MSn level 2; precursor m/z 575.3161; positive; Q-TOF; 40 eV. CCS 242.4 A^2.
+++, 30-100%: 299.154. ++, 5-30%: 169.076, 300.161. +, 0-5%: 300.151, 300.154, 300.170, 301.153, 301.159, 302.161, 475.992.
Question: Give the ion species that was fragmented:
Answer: [2M+Na]+
Question: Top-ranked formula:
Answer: C16H21FN2O
Question: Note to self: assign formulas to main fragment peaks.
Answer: 169.076 C11H9N2+
Question: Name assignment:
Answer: rac-N-(5-{[(3aR,6aR)-octahydropentalen-1-yl]amino}-2-fluorophenyl)acetamide
Question: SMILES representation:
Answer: CC(=O)Nc1cc(NC2CCC3CCCC32)ccc1F
